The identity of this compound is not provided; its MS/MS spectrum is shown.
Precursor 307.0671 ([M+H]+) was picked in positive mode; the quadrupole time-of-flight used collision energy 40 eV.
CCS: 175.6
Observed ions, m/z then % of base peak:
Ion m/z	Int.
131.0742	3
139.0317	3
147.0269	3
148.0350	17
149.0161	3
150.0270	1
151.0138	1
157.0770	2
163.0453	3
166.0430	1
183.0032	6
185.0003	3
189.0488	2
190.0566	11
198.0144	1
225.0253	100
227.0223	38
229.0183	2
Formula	C15H15ClN2OS
Smiles	O=C(Nc1nc(-c2ccc(Cl)cc2)c(C)s1)C1CCC1
